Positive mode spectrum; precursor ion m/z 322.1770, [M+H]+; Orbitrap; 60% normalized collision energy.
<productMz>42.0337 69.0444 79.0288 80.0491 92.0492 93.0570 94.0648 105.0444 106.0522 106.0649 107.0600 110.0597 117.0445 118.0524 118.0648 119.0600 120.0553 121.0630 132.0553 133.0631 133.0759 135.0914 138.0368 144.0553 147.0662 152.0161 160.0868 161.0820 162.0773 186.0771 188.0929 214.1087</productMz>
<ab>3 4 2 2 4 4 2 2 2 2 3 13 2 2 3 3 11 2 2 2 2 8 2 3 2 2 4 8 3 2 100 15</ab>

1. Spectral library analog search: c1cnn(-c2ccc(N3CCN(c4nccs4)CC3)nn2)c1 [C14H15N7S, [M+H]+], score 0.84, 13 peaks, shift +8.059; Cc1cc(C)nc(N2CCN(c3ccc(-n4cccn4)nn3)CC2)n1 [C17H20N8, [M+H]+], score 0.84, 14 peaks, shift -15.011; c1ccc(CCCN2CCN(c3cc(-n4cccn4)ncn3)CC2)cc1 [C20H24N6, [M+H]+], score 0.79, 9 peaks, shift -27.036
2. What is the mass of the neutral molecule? 321.1702
3. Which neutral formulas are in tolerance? C16H29ClFNS (+1.2 ppm), C17H19N7 (-1.5 ppm), C16H23N3O4 (+2.7 ppm), C15H28ClNO4 (-3.0 ppm), C14H25F2N3OS (+3.4 ppm); 11 CHNOPSFCl formulas within 5 ppm
4. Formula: C17H19N7
5. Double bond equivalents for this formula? 12
6. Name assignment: 3-(1H-pyrazol-1-yl)-6-{4-[(pyridin-2-yl)methyl]piperazin-1-yl}pyridazine
7. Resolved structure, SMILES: c1ccc(CN2CCN(c3ccc(-n4cccn4)nn3)CC2)nc1
